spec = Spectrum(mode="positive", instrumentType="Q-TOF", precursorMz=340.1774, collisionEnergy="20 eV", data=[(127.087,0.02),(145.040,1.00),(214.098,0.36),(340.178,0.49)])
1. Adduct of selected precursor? [M+H]+
2. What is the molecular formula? C18H21N5O2
3. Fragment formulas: 214.098 C12H12N3O+, 145.040 C8H5N2O+
4. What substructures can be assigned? amide; methoxy; benzene ring; pyrrolidine; pyrazole
5. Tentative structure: COc1c(C2CCCN2C(=O)c2cccc3[nH]ncc23)c(C)nn1C
